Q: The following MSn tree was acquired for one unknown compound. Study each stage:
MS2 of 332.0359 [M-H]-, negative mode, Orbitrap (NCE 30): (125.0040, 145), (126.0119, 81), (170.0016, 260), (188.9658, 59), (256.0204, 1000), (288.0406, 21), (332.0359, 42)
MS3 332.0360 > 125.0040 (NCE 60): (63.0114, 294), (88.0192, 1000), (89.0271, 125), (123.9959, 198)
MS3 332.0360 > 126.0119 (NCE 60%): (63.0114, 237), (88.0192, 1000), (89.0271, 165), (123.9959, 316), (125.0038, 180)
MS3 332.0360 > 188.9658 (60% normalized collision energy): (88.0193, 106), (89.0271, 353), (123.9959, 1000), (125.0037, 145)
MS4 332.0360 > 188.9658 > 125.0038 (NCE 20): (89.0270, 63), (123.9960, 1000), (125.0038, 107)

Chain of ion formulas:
C13H15ClNO5S- -(C7H10O5S)-> C6H5ClN-
Which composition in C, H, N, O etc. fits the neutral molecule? C13H16ClNO5S
Inferred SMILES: C1CC1C(CS(=O)(=O)Nc1ccc(Cl)cc1C(=O)O)OC
